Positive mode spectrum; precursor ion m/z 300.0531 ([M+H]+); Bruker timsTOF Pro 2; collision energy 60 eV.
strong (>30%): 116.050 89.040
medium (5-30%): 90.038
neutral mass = 299.0453
precursor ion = C11H9F3N5S+
fragments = 116.050 C8H6N+; 89.040 C7H5+
formula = C11H8F3N5S
rdbe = 9
groups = nitrile; thioether; benzene ring; trifluoromethyl
smiles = N#Cc1ccccc1CSc1nnnn1CC(F)(F)F
